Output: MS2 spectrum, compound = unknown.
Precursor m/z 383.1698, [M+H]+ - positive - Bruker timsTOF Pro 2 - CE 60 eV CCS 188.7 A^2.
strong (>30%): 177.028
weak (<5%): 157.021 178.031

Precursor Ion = C18H22F3N4O2+
Fragments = 177.028 C6H4F3N2O+, 157.021 C6H3F2N2O+
Formula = C18H21F3N4O2
Smiles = O=C(NCC(c1ccccc1)N1CCOCC1)c1cnn(CC(F)(F)F)c1
